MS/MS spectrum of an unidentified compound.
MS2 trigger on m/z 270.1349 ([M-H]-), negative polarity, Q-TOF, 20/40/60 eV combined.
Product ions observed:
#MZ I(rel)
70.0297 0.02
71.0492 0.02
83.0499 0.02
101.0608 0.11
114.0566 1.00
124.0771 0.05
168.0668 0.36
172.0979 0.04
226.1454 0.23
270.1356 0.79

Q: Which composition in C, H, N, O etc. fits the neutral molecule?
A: C13H21NO5
Q: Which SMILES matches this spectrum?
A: O=C(O)C1CCN(C(=O)CCOCC2CCCO2)C1
Q: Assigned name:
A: 1-{3-[(oxolan-2-yl)methoxy]propanoyl}pyrrolidine-3-carboxylic acid
